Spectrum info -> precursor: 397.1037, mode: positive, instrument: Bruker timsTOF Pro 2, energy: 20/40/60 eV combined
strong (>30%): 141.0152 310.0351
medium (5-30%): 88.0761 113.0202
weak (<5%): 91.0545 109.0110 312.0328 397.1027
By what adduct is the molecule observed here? [M+H]+. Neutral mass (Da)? 396.0955. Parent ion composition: C18H19F2N2O4S+. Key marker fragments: 91.0545 = benzyl/tropylium. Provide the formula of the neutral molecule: C18H18F2N2O4S. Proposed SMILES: O=C(NCc1ccccc1S(=O)(=O)N1CCOCC1)c1cc(F)cc(F)c1. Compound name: 3,5-difluoro-N-{[2-(morpholine-4-sulfonyl)phenyl]methyl}benzamide.
